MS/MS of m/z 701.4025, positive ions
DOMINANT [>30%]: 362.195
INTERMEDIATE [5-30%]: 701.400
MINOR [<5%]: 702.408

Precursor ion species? [2M+Na]+. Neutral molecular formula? C19H25N5O. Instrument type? Bruker timsTOF Pro 2. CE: 20 eV. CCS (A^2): 275.6.
